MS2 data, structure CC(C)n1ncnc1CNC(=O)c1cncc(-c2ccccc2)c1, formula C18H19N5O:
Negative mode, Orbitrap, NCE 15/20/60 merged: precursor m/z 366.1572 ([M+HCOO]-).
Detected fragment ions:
320.1517 (999, C18H18N5O-), 83.0610 (134), 41.9981 (106, CNO-), 197.0714 (70, C12H9N2O-), 44.9977 (65), 154.0657 (53, C11H8N-), 68.0249 (46, C2H2N3-), 278.1045 (34, C15H12N5O-), 98.0355 (31)
